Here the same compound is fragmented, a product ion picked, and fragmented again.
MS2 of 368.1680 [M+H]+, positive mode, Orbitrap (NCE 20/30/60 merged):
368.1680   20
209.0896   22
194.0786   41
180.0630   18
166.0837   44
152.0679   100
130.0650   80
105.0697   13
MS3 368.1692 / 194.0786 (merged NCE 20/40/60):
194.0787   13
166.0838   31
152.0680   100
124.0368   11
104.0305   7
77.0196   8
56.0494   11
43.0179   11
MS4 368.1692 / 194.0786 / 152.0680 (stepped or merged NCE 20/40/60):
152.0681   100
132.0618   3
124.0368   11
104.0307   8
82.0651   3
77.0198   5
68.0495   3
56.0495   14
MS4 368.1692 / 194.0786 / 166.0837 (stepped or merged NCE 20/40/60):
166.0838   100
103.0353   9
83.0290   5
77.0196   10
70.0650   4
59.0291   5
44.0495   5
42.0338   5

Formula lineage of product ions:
C17H21F3N5O+, minus C9H10N4 gives C8H11F3NO+, minus C2H2O gives C6H9F3N+
C17H21F3N5O+, minus C9H10N4 gives C8H11F3NO+, minus CO gives C7H11F3N+
- Which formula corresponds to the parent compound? C17H20F3N5O
- Putative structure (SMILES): Cc1ccc(Cc2nnn(CC(=O)N3CCCC(C(F)(F)F)C3)n2)cc1
